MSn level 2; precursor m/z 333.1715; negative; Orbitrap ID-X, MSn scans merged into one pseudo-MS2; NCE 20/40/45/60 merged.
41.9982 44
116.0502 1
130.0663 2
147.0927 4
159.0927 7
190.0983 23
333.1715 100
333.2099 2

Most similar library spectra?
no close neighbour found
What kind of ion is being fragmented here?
[M-H]-
Determine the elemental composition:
C20H22N4O
SMILES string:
O=C(NCCc1c[nH]c2ccccc12)c1ccc(NCC2CC2)nc1
